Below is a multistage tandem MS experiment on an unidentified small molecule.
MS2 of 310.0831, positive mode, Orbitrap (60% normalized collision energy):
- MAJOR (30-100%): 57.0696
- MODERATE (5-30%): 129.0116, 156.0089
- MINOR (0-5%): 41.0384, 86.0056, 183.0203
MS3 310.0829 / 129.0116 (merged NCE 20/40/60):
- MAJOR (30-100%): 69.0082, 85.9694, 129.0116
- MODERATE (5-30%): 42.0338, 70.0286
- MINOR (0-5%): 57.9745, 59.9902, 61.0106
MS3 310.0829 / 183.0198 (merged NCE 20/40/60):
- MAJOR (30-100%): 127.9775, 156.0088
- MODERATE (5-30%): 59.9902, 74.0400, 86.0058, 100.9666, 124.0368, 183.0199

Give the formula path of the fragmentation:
C11H15F3N3O2S+, minus C7H10F3NO gives C4H5N2OS+
C11H15F3N3O2S+, minus C6H9NO2 gives C5H6F3N2S+
1. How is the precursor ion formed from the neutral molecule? [M+H]+
2. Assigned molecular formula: C11H14F3N3O2S
3. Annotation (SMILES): O=C(NC1(C(F)(F)F)N=C2SCCN2C1=O)C(C)(C)C
